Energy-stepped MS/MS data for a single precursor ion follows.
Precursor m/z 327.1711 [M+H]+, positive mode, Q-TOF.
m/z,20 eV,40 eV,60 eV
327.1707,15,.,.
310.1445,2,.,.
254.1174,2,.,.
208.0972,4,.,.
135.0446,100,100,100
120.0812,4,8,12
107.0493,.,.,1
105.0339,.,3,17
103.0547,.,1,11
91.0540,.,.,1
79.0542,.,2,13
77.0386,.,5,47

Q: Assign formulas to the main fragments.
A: 135.0446 C8H7O2+; 120.0812 C8H10N+; 105.0339 C7H5O+; 103.0547 C8H7+; 79.0542 C6H7+; 77.0386 C6H5+
Q: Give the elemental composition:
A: C19H22N2O3
Q: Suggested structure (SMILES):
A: CN(Cc1ccc2c(c1)OCO2)C(=O)CC(N)Cc1ccccc1
